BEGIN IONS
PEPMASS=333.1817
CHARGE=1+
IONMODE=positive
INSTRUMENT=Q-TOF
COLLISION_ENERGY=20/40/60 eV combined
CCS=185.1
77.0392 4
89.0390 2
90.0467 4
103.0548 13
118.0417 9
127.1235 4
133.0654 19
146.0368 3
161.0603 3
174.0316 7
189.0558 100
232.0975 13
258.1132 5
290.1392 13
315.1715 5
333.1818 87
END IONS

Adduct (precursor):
[M+H]+
Neutral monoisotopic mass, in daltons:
332.1736
Suggest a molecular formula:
C18H24N2O4
Parent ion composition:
C18H25N2O4+
Determine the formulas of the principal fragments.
232.0975 C13H14NO3+, 189.0558 C11H9O3+, 133.0654 C9H9O+
Which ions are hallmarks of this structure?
77.0392 = phenyl
Index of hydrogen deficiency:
8
Which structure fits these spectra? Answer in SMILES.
COc1cccc2c(C)c(C(=O)N3CCN(CC(C)O)CC3)oc12
